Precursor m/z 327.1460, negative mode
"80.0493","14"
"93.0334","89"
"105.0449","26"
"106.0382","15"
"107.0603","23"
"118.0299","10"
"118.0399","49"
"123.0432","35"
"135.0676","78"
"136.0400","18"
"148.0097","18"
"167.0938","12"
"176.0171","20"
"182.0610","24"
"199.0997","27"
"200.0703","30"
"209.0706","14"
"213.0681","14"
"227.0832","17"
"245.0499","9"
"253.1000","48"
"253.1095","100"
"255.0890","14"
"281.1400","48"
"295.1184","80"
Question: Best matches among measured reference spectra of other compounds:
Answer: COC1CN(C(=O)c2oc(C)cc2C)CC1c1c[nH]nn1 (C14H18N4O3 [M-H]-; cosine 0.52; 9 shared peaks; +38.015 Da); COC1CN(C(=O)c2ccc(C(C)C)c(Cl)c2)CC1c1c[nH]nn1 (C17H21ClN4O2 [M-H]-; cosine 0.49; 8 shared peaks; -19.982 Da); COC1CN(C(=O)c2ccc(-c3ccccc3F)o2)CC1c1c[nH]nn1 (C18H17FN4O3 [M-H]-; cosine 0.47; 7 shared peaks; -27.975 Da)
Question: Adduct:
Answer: [M-H]-
Question: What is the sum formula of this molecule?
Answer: C17H20N4O3
Question: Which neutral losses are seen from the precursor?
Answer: CH4O (methanol) to 295.1184
Question: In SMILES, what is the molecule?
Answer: COC1CN(C(=O)c2ccccc2OC2CC2)CC1c1c[nH]nn1
Question: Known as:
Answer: 4-[(3S,4S)-1-(2-cyclopropoxybenzoyl)-4-methoxypyrrolidin-3-yl]-1H-1,2,3-triazole
Question: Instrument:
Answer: Bruker timsTOF Pro 2
Question: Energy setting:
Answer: 40 eV
Question: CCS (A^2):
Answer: 201.8
